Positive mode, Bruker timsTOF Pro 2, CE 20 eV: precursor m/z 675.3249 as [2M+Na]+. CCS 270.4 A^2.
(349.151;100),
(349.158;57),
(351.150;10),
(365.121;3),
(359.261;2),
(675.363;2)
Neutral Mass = 326.1664
Formula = C16H26N2O3S
